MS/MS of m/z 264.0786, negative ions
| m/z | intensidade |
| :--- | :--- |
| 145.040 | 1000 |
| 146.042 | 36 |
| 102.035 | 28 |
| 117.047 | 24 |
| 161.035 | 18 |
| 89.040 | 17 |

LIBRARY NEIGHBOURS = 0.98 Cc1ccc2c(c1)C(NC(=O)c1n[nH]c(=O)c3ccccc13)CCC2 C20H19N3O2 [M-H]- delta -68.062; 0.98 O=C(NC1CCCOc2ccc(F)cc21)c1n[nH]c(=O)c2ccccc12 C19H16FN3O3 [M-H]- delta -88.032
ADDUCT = [M-H]-
NEUTRAL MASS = 265.0851
FORMULA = C15H11N3O2
NAME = N-(4-phenyl-1,2,5-oxadiazol-3-yl)benzamide
SMILES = O=C(Nc1nonc1-c1ccccc1)c1ccccc1
INSTRUMENT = Bruker timsTOF Pro 2
COLLISION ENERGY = 40 eV
